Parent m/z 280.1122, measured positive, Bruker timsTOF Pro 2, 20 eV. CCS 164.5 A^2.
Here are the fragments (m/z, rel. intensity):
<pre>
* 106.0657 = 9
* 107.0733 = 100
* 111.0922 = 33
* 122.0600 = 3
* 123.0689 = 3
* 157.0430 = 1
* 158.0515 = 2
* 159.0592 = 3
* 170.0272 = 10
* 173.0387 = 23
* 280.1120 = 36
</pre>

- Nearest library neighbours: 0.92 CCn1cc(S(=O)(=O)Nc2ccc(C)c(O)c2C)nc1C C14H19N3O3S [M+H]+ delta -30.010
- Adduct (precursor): [M+H]+
- Which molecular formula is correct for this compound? C13H17N3O2S
- Structural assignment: n1(CCC)cnc(S(=O)(=O)Nc2cccc(C)c2)c1
